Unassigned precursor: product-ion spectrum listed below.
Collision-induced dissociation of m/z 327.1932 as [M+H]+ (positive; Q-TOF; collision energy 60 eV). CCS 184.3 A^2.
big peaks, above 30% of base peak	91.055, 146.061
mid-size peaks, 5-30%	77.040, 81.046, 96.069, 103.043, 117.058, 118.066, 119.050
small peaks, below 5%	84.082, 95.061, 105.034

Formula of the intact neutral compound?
C17H22N6O
Structure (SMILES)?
COc1ccc(CN2CC(N(C)C)C(n3ccnn3)C2)cc1C#N
